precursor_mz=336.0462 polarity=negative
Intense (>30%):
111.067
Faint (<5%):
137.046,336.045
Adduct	[M-H]-
Neutral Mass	337.0538
Formula	C13H16BrN5O
Precursor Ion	C13H15BrN5O-
Fragments	111.067 C4H7N4-
Smiles	Cc1nc(CNC(=O)NC(C)c2ccc(Br)cc2)n[nH]1
Instrument	Orbitrap ID-X
Collision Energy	20% (normalized)
